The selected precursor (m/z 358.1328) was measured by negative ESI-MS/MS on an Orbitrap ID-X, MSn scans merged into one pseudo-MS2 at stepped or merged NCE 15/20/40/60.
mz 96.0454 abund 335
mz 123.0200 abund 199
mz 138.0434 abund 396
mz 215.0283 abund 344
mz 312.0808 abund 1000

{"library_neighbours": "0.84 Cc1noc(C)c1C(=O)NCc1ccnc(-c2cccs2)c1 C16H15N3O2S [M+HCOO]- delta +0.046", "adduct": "[M+Cl]-", "candidate_formulas": "C19H21N3O2 (+0.1 ppm), C12H21N9S (-2.1 ppm), C14H24F3N3S (-2.8 ppm); 14 CHNOPSFCl formulas within 5 ppm", "formula": "C19H21N3O2", "name": "1-(3,5-DIMETHYLPHENYL)-3-(2-OXO-1-PHENYLPYRROLIDIN-3-YL)UREA", "smiles": "Cc1cc(C)cc(NC(=O)NC2CCN(c3ccccc3)C2=O)c1"}
